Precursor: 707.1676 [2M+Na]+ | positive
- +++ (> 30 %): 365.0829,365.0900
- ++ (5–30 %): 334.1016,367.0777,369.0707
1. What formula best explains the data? C16H20Cl2N2O2
2. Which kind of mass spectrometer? Bruker timsTOF Pro 2
3. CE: 60 eV
4. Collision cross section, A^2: 240.7
